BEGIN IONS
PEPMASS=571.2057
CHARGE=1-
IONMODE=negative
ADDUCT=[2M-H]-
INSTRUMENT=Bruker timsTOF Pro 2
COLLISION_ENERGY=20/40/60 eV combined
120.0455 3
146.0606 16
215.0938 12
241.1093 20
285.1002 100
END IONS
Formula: C14H14N4O3
Groups: carboxylic acid, amide, benzene ring
Smiles: Cc1nnc2n1CCN(C(=O)c1cccc(C(=O)O)c1)C2
Name: 3-{3-methyl-5H,6H,7H,8H-[1,2,4]triazolo[4,3-a]pyrazine-7-carbonyl}benzoic acid
